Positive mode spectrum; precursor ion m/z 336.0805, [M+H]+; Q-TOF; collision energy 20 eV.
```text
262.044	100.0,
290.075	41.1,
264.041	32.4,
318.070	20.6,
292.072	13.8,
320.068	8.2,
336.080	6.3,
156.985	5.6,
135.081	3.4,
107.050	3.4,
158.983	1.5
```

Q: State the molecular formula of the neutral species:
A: C17H15ClFNO3
Q: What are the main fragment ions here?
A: 318.070 C17H14ClFNO2+, 290.075 C16H14ClFNO+, 262.044 C14H10ClFNO+, 156.985 C7H3ClFO+, 135.081 C9H11O+
Q: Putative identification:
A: 3-[4-(4-chloro-2-fluorobenzamido)phenyl]-2-methylpropanoic acid
Q: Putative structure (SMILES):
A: CC(Cc1ccc(NC(=O)c2ccc(Cl)cc2F)cc1)C(=O)O
